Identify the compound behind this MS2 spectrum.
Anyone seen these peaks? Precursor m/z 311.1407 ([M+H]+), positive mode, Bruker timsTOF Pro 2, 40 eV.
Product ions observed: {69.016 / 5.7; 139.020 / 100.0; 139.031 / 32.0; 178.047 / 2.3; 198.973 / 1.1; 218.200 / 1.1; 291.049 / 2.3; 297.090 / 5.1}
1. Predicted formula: C15H19FN2O4
2. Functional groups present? amide, phenol, benzene ring, morpholine, aryl fluoride
3. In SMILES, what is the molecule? N(C(=O)c1c(O)cccc1F)C(CC)C(=O)N1CCOCC1
4. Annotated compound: 2-fluoro-6-hydroxy-N-[1-(morpholin-4-yl)-1-oxobutan-2-yl]benzamide
